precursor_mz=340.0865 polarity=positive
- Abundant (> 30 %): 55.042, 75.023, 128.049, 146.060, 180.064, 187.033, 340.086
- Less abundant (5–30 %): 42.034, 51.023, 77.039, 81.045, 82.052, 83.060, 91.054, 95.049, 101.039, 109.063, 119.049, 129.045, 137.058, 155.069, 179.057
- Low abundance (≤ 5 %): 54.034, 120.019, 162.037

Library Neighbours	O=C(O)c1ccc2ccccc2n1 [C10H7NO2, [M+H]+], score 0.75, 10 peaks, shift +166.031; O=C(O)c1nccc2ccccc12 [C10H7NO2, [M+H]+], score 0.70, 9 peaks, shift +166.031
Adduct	[M+H]+
Formula	C16H13N5O2S
Fragments	180.064 C7H8N4O2+; 179.057 C7H7N4O2+; 128.049 C9H6N+
Rdbe	13
Smiles	Cn1c(Sc2ccc3ccccc3n2)nc2c1c(=O)[nH]c(=O)n2C
Instrument	Orbitrap ID-X, MSn scans merged into one pseudo-MS2
Collision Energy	stepped or merged NCE 20/40/45/60
